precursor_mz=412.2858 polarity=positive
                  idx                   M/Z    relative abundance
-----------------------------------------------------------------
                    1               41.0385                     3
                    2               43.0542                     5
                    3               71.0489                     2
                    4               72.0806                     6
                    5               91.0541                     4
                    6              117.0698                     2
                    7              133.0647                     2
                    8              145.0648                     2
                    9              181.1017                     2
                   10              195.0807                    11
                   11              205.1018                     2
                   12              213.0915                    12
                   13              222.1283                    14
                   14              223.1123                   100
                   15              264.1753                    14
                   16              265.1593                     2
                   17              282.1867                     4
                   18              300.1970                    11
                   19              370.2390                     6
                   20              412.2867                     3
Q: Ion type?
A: [M+H]+
Q: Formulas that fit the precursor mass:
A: C20H43Cl2N3O (+0.5 ppm), C19H43ClN3O2P (+0.9 ppm), C16H38FN7O2S (-1.6 ppm), C20H39F2NO5 (-2.7 ppm), C26H37NO3 (+2.9 ppm); 19 CHNOPSFCl formulas within 5 ppm
Q: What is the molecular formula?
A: C26H37NO3
Q: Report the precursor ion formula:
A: C26H38NO3+
Q: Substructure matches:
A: ester; alcohol; tertiary amine; benzene ring
Q: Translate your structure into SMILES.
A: CC(C)C(=O)Oc1ccc(CO)cc1C(CCN(C(C)C)C(C)C)c1ccccc1
Q: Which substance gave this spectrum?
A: Fesoterodine
Q: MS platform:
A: Orbitrap ID-X
Q: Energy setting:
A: NCE 45%
